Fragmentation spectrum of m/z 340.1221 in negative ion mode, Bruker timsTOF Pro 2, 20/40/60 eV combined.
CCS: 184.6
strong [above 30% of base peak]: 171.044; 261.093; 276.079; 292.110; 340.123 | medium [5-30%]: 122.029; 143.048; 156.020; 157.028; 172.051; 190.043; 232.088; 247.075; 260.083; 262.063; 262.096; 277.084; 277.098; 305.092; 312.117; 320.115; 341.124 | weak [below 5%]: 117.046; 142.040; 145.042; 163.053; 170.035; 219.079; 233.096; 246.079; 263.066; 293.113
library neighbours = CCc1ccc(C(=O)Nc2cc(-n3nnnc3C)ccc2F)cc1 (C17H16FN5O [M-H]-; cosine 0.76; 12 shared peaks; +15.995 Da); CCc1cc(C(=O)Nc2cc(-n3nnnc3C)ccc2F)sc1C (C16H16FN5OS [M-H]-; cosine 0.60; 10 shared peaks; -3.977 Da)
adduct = [M-H]-
formula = C17H16FN5O2
smiles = c1(F)ccc(-n2nnnc2C)cc1NC(=O)c1cccc(COC)c1
